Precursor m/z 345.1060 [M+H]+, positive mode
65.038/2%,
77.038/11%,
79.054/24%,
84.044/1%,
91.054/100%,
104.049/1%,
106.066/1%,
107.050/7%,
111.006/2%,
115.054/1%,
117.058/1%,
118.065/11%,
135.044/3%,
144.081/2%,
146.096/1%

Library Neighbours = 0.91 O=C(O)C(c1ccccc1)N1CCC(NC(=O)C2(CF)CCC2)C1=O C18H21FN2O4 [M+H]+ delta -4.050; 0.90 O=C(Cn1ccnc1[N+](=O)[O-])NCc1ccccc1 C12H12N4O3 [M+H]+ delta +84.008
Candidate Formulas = C15H15F3N2O4 (+1.0 ppm), C11H20ClF2N4O2P (+2.0 ppm), C20H21ClOS (-4.2 ppm); 93 CHNOPSFCl formulas within 10 ppm
Formula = C15H15F3N2O4
Groups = carboxylic acid, amide, lactam, benzene ring, trifluoromethyl
Smiles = O=C(CC(F)(F)F)NC1CCN(C(C(=O)O)c2ccccc2)C1=O
Name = 2-[2-oxo-3-(3,3,3-trifluoropropanamido)pyrrolidin-1-yl]-2-phenylacetic acid
Instrument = Bruker timsTOF Pro 2
Collision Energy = 60 eV
Ccs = 173.3
